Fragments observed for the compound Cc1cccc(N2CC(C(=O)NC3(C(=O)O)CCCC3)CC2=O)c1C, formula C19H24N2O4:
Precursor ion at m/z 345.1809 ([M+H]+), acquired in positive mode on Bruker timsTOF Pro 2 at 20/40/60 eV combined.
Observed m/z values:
peak_mz: [77.0393,79.0549,84.0815,105.0704,134.0968,146.0607,160.0760,188.1075,212.0921,234.1125,299.1757,345.1814]
rel: [2,3,10,10,100,5,3,11,6,3,13,42]
label: ["C6H5+","C6H7+","C5H10N+","C8H9+","C9H12N+","C9H8NO+","C10H10NO+","C12H14NO+","C10H14NO4+",null,"C18H23N2O2+","C19H25N2O4+"]
